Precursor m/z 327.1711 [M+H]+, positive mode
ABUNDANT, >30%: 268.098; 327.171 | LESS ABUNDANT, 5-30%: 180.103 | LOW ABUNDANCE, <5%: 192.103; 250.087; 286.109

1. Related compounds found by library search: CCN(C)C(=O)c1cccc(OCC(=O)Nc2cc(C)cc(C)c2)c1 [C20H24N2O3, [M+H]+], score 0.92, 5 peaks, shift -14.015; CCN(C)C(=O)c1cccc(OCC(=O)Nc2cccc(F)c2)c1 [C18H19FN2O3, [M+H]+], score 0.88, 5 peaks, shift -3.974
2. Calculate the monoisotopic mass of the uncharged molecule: 326.1630
3. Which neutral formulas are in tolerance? C14H25F3N2OS (-0.4 ppm), C19H22N2O3 (+2.4 ppm), C11H27ClN6OS (-5.3 ppm), C13H23N6O2P (+5.6 ppm); 40 CHNOPSFCl formulas within 10 ppm
4. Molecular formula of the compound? C19H22N2O3
5. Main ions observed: 268.098 C16H14NO3+, 192.103 C11H14NO2+, 180.103 C10H14NO2+
6. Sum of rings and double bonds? 10
7. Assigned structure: CCN(C)C(=O)c1cccc(OCC(=O)Nc2ccc(C)cc2)c1
8. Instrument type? Bruker timsTOF Pro 2
9. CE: 20 eV
10. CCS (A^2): 179.1
